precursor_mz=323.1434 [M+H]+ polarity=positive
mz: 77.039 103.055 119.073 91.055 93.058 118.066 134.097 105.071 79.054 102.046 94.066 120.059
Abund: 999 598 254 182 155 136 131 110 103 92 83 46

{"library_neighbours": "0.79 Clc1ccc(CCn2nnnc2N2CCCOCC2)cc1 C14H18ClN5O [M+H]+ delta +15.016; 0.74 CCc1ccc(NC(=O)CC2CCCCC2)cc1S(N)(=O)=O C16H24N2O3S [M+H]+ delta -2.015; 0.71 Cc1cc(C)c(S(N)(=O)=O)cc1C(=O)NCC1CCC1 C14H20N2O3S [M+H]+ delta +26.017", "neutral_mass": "322.1351", "formula": "C16H22N2O3S", "diagnostic_ions": "91.055 = benzyl/tropylium, 77.039 = phenyl", "groups": "methoxy, nitrile, sulfonamide, benzene ring", "smiles": "COCCc1ccc(S(=O)(=O)N(C)C(C)(C#N)C2CC2)cc1", "instrument": "Bruker timsTOF Pro 2", "collision_energy": "60 eV", "ccs": "185.8"}
